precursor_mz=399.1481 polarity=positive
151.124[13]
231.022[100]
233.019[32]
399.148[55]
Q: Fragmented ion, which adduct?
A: [M+H]+
Q: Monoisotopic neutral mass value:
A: 398.1397
Q: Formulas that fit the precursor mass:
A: C22H23ClN2O3 (+2.8 ppm), C18H19FN8S (-7.3 ppm), C11H18F4N10S (+8.9 ppm); 148 CHNOPSFCl formulas within 10 ppm
Q: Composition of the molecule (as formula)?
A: C22H23ClN2O3
Q: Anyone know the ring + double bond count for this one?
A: 12
Q: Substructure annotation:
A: amide, lactam, benzene ring, piperidine, aryl chloride
Q: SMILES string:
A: O=C(c1ccc(Oc2cccc(Cl)c2)cc1)N1CCC(N2CCCC2=O)CC1
Q: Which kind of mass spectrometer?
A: Bruker timsTOF Pro 2
Q: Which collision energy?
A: 20 eV
Q: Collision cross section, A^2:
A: 202.6
